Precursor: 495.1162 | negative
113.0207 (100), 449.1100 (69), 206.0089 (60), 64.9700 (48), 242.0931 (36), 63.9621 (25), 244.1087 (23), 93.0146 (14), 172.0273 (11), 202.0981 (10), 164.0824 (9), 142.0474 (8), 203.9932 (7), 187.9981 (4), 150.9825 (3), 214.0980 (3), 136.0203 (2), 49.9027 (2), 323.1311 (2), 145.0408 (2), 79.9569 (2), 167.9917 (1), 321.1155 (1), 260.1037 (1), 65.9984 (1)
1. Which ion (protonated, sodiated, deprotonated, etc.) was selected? [M+HCOO]-
2. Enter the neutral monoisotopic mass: 450.1173
3. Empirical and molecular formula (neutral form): C20H20F2N4O4S
4. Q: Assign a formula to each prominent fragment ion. 449.1100 C20H19F2N4O4S-; 206.0089 C7H6F2NO2S-; 113.0207 C6H3F2-
5. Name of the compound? N-[(2,5-DIFLUOROPHENYL)METHYL]-2-METHYL-5-[4-(PYRROLIDINE-1-CARBONYL)-1H-PYRAZOL-5-YL]FURAN-3-SULFONAMIDE
6. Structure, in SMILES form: Cc1oc(-c2[nH]ncc2C(=O)N2CCCC2)cc1S(=O)(=O)NCc1cc(F)ccc1F
7. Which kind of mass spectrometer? Orbitrap ID-X, MSn scans merged into one pseudo-MS2
8. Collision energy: stepped or merged NCE 15/20/40/60
